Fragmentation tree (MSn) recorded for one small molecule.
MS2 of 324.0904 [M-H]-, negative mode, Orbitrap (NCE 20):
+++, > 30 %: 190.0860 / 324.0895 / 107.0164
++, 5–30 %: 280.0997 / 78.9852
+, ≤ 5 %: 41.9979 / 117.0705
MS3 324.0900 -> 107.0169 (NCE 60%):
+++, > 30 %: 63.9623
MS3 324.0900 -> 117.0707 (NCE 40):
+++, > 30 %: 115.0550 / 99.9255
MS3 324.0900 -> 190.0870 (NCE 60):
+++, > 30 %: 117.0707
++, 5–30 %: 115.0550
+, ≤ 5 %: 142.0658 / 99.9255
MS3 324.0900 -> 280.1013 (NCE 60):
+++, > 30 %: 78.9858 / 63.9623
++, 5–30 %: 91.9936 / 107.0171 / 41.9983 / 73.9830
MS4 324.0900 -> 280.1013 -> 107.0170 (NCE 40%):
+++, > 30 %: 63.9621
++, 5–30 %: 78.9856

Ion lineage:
C15H18NO5S- -(C12H11NO3)-> C3H7O2S-
C15H18NO5S- -(C6H9NO5S)-> C9H9-
C15H18NO5S- -(C4H6O3S)-> C11H12NO2-
C15H18NO5S- -(CO2)-> C14H18NO3S- -(C11H11NO)-> C3H7O2S-
- MolecularFormula: C15H19NO5S
- What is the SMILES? CC(C(=O)N1CC(C(=O)O)C(c2ccccc2)C1)S(C)(=O)=O
